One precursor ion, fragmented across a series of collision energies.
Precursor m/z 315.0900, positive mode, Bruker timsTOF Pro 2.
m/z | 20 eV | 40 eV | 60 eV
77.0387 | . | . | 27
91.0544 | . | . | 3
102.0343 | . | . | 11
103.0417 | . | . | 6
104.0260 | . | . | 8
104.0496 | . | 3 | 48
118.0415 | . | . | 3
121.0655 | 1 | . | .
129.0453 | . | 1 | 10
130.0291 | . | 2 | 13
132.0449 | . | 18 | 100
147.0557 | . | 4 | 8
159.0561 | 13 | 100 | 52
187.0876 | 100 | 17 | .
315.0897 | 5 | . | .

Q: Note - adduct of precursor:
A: [M+H]+
Q: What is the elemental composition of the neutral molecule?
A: C17H15ClN2O2
Q: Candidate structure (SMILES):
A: O=c1c2ccccc2cnn1CCCOc1ccc(Cl)cc1
